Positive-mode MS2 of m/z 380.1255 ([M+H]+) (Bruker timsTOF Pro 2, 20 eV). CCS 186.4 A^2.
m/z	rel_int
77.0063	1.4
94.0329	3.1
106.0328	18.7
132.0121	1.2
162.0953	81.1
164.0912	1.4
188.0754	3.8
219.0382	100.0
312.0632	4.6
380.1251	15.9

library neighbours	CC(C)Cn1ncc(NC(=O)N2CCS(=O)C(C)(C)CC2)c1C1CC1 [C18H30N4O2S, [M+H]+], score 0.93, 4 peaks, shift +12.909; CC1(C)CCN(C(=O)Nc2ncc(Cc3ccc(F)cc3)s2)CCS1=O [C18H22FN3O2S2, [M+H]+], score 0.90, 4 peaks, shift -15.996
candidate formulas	C15H20F3N3O3S (+1.3 ppm), C13H23ClN5O4P (+1.6 ppm), C13H22F4NO5P (+2.8 ppm); 125 CHNOPSFCl formulas within 10 ppm
formula	C15H20F3N3O3S
rdbe	6
groups	urea; pyridine; trifluoromethyl
name	7,7-dimethyl-1-oxo-N-[6-(2,2,2-trifluoroethoxy)pyridin-3-yl]-1lambda4,4-thiazepane-4-carboxamide
smiles	CC1(C)CCN(C(=O)Nc2ccc(OCC(F)(F)F)nc2)CCS1=O
